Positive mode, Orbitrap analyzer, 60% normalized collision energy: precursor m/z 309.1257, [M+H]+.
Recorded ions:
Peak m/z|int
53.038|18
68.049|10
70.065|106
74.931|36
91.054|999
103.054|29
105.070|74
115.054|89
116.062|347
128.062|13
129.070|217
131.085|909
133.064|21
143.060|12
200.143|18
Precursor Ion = C15H21N2O3S+
Fragments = 131.085 C10H11+, 116.062 C9H8+, 91.054 C7H7+
Diagnostic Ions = 70.065 = pyrrolinium (proline/pyrrolidine immonium)
Formula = C15H20N2O3S
Smiles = Cc1cccc(C2(C(=O)N3CCC(S(N)(=O)=O)C3)CC2)c1
Name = 1-[1-(3-methylphenyl)cyclopropanecarbonyl]pyrrolidine-3-sulfonamide
